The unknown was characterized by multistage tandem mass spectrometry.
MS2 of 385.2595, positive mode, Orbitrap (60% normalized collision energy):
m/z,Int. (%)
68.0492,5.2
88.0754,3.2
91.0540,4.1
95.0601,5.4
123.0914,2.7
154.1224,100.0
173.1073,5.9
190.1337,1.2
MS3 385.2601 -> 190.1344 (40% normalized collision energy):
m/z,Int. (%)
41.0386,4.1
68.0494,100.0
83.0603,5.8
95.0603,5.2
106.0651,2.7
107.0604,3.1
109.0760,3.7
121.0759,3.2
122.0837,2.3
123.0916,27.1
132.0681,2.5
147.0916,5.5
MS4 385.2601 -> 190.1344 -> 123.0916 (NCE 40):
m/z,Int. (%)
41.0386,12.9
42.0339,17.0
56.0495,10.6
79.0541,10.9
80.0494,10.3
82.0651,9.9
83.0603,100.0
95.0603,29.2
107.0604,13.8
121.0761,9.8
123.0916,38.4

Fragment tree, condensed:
C22H33N4O2+ -(C11H17NO2)-> C11H16N3+ -(C4H5N)-> C7H11N2+
Question: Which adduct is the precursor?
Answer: [M+H]+
Question: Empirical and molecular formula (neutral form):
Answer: C22H32N4O2
Question: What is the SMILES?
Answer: Cn1nccc1C1=CC2CCC(C1)N2C(=O)CC1(N2CCOCC2)CCCC1
